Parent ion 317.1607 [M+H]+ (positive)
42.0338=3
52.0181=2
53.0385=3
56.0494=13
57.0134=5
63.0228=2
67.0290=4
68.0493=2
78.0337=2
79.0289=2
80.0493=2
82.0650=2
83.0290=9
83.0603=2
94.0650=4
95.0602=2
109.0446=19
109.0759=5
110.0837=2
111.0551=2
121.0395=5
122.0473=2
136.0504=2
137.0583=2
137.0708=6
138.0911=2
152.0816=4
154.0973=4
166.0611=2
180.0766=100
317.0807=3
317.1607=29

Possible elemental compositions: C12H25FO8 (+0.2 ppm), C16H20N4O3 (-0.4 ppm), C15H28Cl2F2 (-0.6 ppm), C13H26F2O4S (+4.5 ppm); 19 CHNOPSFCl formulas within 5 ppm. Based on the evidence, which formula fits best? C16H20N4O3. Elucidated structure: COc1ccc(NC(=O)Nc2c(C)nc(OC)nc2C)c(C)c1. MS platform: Orbitrap ID-X, MSn scans merged into one pseudo-MS2. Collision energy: NCE 20/30/40/60 merged.
